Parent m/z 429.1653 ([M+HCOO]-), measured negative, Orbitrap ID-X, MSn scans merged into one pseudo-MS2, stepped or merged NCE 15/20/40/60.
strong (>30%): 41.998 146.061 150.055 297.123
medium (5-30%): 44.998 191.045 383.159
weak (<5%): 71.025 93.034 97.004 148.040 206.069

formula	C21H24N2O5
smiles	COC(=O)CCNC(=O)C(Cc1ccccc1)NC(=O)c1ccc(OC)cc1
